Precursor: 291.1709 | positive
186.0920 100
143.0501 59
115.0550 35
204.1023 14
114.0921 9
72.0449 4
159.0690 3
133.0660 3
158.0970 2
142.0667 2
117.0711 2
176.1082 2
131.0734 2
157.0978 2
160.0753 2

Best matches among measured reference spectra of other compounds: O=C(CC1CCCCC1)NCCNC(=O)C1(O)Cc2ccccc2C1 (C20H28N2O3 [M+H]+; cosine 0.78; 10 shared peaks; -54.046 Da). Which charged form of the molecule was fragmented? [M+H]+. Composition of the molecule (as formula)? C16H22N2O3. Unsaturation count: 7. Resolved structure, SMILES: O=C(NCCN1CCOCC1)C1(O)Cc2ccccc2C1. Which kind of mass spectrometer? Bruker timsTOF Pro 2. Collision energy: 40 eV. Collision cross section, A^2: 172.0.
